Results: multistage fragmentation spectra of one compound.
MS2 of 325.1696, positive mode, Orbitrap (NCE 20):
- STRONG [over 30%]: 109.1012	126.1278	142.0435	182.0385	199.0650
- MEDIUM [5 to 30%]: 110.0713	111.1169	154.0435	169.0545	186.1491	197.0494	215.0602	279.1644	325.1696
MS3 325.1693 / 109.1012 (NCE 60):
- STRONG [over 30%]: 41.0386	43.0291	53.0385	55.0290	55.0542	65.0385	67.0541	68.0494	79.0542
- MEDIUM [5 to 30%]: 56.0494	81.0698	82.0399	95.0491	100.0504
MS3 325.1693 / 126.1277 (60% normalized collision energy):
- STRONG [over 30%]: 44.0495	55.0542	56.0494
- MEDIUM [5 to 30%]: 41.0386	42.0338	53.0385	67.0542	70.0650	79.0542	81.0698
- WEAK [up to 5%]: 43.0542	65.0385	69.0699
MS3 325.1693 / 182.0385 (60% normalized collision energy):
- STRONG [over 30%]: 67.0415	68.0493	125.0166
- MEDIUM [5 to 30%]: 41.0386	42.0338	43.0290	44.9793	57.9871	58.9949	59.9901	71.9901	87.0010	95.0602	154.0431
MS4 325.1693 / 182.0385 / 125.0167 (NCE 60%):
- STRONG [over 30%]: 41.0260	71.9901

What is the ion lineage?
C15H25N4O2S+, minus C7H12N4O2S gives C8H13+
C15H25N4O2S+, minus C7H9N3O2S gives C8H16N+
C15H25N4O2S+, minus C8H17NO gives C7H8N3OS+, minus C2H3NO gives C5H5N2S+
Question: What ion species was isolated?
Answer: [M+H]+
Question: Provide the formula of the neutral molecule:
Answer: C15H24N4O2S
Question: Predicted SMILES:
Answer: CC1CCCC(NC(=O)C[S+]([O-])c2n[nH]c(C3CC3)n2)C1C
